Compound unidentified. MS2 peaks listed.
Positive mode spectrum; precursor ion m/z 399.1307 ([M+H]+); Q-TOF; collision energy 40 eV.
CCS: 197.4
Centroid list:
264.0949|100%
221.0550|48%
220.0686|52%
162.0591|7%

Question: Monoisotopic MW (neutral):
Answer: 398.1224
Question: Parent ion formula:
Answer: C17H21F2N4O3S+
Question: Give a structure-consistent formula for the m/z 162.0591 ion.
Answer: C6H12NO2S+
Question: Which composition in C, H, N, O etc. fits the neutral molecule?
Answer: C17H20F2N4O3S
Question: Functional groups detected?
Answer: amide; tertiary amine; benzene ring; pyrazole; aryl fluoride
Question: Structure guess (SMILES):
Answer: Cc1cc(C(=O)NCCN2CCS(=O)(=O)CC2)nn1-c1c(F)cccc1F
Question: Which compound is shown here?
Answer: 1-(2,6-difluorophenyl)-N-[2-(1,1-dioxo-1lambda6-thiomorpholin-4-yl)ethyl]-5-methyl-1H-pyrazole-3-carboxamide
